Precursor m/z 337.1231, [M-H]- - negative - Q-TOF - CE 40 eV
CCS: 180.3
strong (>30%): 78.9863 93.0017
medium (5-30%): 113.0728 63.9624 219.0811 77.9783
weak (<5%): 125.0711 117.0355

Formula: C16H22N2O4S
Rdbe: 7
Smiles: N1(C(=O)Cc2ccccc2)CCCC1C(=O)NCCS(C)(=O)=O
Name: N-(2-methanesulfonylethyl)-1-(2-phenylacetyl)pyrrolidine-2-carboxamide
